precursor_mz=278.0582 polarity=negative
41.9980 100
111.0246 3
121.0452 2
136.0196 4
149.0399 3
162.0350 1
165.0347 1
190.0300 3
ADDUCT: [M-H]-
CANDIDATE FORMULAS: C12H10FN3O4 (-0.2 ppm), C10H12F3N3OS (+0.6 ppm), C6H16Cl2FN5O2 (-3.7 ppm), C7H10F5N3O3 (+4.5 ppm); 18 CHNOPSFCl formulas within 5 ppm
FORMULA: C12H10FN3O4
FRAGMENTS: 41.9980 CNO-
NAME: Fidarestat
SMILES: NC(=O)C1CC2(NC(=O)NC2=O)c2cc(F)ccc2O1
INSTRUMENT: Orbitrap ID-X
COLLISION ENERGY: NCE 60%
